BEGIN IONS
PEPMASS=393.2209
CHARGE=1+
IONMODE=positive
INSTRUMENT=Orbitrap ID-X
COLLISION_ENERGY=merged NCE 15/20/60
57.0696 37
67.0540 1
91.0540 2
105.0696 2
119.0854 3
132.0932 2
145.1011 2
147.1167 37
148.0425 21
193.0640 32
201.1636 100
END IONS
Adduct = [M+H]+
Formula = C21H32N2O3S
Smiles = CC(C)(C)c1ccc(C2(NC(=O)CN3CCS(=O)(=O)CC3)CCCC2)cc1
